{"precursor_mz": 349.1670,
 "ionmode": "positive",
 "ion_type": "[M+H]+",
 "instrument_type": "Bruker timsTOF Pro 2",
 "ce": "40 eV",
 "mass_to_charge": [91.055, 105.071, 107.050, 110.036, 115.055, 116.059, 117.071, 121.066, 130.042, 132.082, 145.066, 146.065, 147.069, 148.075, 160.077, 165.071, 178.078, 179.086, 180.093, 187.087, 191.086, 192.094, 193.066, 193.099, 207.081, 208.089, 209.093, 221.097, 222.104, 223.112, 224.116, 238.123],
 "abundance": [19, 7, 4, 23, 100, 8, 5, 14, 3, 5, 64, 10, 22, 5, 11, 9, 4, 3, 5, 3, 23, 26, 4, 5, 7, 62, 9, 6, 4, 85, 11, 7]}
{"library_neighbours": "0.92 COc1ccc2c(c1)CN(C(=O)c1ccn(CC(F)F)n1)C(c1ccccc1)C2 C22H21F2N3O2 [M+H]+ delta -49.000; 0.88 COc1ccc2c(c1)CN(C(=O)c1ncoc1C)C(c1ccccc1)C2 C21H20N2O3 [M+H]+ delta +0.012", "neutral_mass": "348.1586", "formula": "C20H20N4O2", "precursor_ion": "C20H21N4O2+", "fragments": "223.112 C16H15O+; 192.094 C15H12+; 191.086 C15H11+; 145.066 C10H9O+; 115.055 C9H7+", "smiles": "COc1ccc2c(c1)CN(C(=O)c1n[nH]nc1C)C(c1ccccc1)C2", "name": "7-methoxy-2-(5-methyl-2H-1,2,3-triazole-4-carbonyl)-3-phenyl-1,2,3,4-tetrahydroisoquinoline"}
